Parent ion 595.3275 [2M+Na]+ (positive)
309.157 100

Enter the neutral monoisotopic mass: 286.1681. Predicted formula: C17H22N2O2. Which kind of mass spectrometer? Bruker timsTOF Pro 2. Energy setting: 60 eV. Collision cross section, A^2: 231.4.
